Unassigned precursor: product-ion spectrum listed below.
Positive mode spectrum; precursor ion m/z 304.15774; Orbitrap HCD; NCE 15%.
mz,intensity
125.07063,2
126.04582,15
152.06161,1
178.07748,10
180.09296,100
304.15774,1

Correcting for [M+H]+, the parent compound comes out at 304.15774 - 1.0073 = 303.1505 Da.
11 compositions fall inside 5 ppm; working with C15H18FN5O (+3.1 ppm; RDBE 9).
Formulas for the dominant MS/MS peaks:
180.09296 C9H11FN3+, loss of C6H8N2O
178.07748 C9H9FN3+, loss of C6H10N2O
126.04582 C5H5FN3+, loss of C10H14N2O
Give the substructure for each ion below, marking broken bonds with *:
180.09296 *C1CCN(c2ncc(F)cn2)CC1
178.07748 *C1CCN(c2ncc(F)cn2)CC1
With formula C15H18FN5O, the structure that explains the spectrum is O(c1ncc(CC)cn1)C1CCN(c2ncc(F)cn2)CC1.
